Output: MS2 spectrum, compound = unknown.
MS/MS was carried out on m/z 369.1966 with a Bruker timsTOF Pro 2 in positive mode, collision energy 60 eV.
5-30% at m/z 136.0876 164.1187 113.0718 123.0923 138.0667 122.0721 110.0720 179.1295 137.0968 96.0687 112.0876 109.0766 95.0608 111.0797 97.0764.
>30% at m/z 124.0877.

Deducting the [M+H]+ adduct from the precursor gives 369.1966 - 1.0073 = 368.1893 Da.
Elemental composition C17H28N4O3S (+3.0 ppm, RDBE 6), picked from 52 formulas within 10 ppm.
Taking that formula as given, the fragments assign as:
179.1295 C9H15N4+, loss of C8H14O3S
164.1187 C9H14N3+, loss of C8H15NO3S
138.0667 C6H8N3O+, loss of C11H21NO2S
136.0876 C7H10N3+, loss of C10H19NO3S
124.0877 C6H10N3+, loss of C11H19NO3S
123.0923 C7H11N2+, loss of C10H18N2O3S
122.0721 C6H8N3+, loss of C11H21NO3S
113.0718 C5H9N2O+, loss of C12H20N2O2S
110.0720 C5H8N3+, loss of C12H21NO3S
Annotated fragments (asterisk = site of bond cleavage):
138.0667 *C(=O)N(*)c1cc(C)nn1C
136.0876 *CCN(*)c1cc(C)nn1C
124.0877 *CN(*)c1cc(C)nn1C
122.0721 *CN(*)c1cc(C)nn1C
Pretty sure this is 1-cyclohexyl-N-[1-(1,3-dimethyl-1H-pyrazol-5-yl)-2-oxopiperidin-3-yl]methanesulfonamide, C17H28N4O3S, SMILES C1CCC(NS(=O)(=O)CC2CCCCC2)C(=O)N1c1cc(C)nn1C.
